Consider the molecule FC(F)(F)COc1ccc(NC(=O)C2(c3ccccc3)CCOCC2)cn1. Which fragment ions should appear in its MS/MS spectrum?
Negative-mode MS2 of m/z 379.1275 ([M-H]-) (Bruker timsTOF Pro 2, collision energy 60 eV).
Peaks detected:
dominant (>30%) at m/z 135.0205 [C6H3N2O2-].
intermediate (5-30%) at m/z 107.0247 [C5H3N2O-].
